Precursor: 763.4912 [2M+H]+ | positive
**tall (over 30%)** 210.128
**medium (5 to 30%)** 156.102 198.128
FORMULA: C23H31N3O2
FRAGMENTS: 210.128 C15H16N+; 198.128 C14H16N+; 156.102 C8H14NO2+
GROUPS: alcohol, aniline nitrogen, urea, benzene ring, pyrrolidine
SMILES: CCN(c1ccccc1)c1ccc(CNC(=O)N2CC(C)C(C)(CO)C2)cc1
INSTRUMENT: Bruker timsTOF Pro 2
COLLISION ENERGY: 60 eV
CCS: 278.0
